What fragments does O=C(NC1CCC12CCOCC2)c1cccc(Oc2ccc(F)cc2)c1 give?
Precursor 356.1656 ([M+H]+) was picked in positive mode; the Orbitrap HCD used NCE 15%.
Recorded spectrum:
strong (>30%): 356.1654
medium (5-30%): 81.0697 125.0960 215.0504 232.0768
weak (<5%): 79.0541 107.0854
